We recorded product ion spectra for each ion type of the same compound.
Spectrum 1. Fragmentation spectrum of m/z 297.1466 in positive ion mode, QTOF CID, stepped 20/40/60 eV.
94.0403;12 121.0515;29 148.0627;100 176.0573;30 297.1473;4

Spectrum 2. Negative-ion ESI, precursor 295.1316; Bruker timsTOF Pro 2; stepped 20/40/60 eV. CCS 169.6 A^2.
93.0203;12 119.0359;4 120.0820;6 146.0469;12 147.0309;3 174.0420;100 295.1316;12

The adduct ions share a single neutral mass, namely 296.1393 from 297.1466 as [M+H]+; 296.1389 from 295.1316 as [M-H]-.
Deduce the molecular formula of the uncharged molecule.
C15H16N6O
Formula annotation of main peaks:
from the [M-H]- precursor, 174.0420 C7H4N5O-, 146.0469 C6H4N5-, 120.0820 C8H10N-, 119.0359 C5H3N4-
Suggested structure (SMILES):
n1ncn2ccnc(NCC(=O)Nc3ccccc3CC)c12
